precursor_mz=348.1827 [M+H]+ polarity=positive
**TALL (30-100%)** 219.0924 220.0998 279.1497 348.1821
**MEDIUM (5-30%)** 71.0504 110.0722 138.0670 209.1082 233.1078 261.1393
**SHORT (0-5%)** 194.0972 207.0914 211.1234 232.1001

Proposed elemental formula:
C20H21N5O
How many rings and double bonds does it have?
13
Molecular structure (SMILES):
c1ccc2c(c1)CCN2c1ccccc1NC(=O)CCCn1cncn1
MS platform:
Bruker timsTOF Pro 2
Collision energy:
stepped 20/40/60 eV
CCS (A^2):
183.3
